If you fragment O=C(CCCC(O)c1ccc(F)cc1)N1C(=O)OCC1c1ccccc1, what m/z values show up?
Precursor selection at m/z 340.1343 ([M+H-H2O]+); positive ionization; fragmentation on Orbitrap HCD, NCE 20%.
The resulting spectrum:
109.0444:32 120.0804:289 135.0601:109 146.0596:80 164.0704:999 177.0711:41 218.0813:96 340.1355:68
